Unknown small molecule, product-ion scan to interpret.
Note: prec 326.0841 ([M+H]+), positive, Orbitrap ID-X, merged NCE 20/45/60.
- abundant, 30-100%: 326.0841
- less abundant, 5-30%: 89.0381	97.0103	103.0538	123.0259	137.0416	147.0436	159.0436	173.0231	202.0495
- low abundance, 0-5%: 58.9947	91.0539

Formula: C18H15NO3S
Smiles: O=C(c1cc(=O)c2ccccc2o1)N1CCC(c2cccs2)C1
